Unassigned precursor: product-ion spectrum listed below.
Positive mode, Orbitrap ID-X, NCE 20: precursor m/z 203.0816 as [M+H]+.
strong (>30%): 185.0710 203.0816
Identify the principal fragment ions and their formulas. 185.0710 C11H9N2O+
Formula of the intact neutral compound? C11H10N2O2
Name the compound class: Benzodiazines
Which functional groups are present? alcohol, benzene ring, pyrimidine
Structure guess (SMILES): O=c1c2ccccc2nc2n1CCC2O
Compound: Vasicinone
